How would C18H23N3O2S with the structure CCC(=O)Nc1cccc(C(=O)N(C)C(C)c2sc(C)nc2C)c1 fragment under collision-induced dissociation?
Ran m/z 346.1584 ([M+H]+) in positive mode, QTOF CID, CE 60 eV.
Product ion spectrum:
<pre>
> 140.053|100 [C7H10NS+]
> 99.027|94
> 148.076|48 [C9H10NO+]
> 65.039|43
> 176.071|39 [C10H10NO2+]
> 114.037|30 [C5H8NS+]
> 92.050|28 [C6H6N+]
> 120.081|20 [C8H10N+]
> 97.011|18 [C5H5S+]
> 94.065|17 [C6H8N+]
> 73.010|10
> 133.052|9 [C8H7NO+]
</pre>
